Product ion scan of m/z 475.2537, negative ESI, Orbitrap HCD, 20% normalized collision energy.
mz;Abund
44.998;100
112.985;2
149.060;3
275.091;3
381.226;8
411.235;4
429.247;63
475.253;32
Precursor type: [M+HCOO]-. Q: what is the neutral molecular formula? C22H38O8. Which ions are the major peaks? 429.247 C22H37O8-; 411.235 C22H35O7-; 381.226 C21H33O6-; 149.060 C9H9O2-; 44.998 CHO2-. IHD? 4. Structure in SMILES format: COC1OC(OC)C(O)(CCC2(C)C(C)CCC3(C)C2CC(O)C(O)C32CO2)C1O.
